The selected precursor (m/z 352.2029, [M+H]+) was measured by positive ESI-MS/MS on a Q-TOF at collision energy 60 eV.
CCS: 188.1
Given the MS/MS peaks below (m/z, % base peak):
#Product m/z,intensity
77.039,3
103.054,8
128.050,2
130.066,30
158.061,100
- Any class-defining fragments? 130.066 = indolylmethyl (quinolinium), 77.039 = phenyl
- Molecular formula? C21H25N3O2
- How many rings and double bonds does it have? 11
- List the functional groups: amide, tertiary amine, benzene ring, indole, piperidine, furan
- Which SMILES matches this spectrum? Cn1cc(C(=O)NCC(c2ccco2)N2CCCCC2)c2ccccc21
